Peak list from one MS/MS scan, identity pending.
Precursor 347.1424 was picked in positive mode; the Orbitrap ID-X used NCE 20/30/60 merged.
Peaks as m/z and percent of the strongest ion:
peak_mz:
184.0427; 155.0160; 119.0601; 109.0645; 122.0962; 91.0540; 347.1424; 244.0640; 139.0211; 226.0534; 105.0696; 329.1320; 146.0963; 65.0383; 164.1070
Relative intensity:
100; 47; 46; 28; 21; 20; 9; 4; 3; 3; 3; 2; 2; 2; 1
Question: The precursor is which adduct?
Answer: [M+H]+
Question: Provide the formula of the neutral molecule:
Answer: C18H22N2O3S
Question: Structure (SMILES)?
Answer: c1cc(S(=O)(=O)NCCC(=O)Nc2c(C)cccc2C)ccc1C
